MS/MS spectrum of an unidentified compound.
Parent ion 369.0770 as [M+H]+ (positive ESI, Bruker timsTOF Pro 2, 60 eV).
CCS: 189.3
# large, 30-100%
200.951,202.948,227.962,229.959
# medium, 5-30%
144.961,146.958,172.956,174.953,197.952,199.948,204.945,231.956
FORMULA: C17H18Cl2N2O3
SMILES: CC1CCC(NC(=O)CN2C(=O)c3cc(Cl)c(Cl)cc3C2=O)CC1
